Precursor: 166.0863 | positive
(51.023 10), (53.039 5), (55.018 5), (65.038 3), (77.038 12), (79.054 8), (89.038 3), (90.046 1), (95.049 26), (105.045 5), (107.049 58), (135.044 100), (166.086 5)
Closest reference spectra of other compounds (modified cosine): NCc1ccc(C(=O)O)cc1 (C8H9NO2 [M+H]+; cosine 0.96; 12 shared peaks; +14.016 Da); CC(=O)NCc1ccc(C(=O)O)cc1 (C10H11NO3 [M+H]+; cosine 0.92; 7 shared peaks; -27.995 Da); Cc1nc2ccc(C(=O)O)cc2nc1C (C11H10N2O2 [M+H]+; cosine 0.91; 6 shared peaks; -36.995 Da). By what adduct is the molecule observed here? [M+H]+. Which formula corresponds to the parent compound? C9H11NO2. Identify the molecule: 4-[(methylamino)methyl]benzoic acid. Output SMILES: CNCc1ccc(C(=O)O)cc1. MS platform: Orbitrap ID-X, MSn scans merged into one pseudo-MS2. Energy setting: merged NCE 15/20/30/40/60.
